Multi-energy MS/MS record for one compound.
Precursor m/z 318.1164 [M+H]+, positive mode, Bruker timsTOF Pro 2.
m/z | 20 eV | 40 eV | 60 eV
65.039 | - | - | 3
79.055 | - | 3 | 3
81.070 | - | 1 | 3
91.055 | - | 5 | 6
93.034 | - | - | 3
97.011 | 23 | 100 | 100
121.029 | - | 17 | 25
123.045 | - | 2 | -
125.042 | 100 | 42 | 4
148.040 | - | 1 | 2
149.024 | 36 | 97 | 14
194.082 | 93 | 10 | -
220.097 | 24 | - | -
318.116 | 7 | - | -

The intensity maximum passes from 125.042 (C7H9S+) at low energy to 97.011 (C5H5S+) at high energy.
formula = C17H19NO3S
name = 3-{ethyl[1-(thiophen-3-yl)propan-2-yl]carbamoyl}benzoic acid
smiles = CCN(C(=O)c1cccc(C(=O)O)c1)C(C)Cc1ccsc1
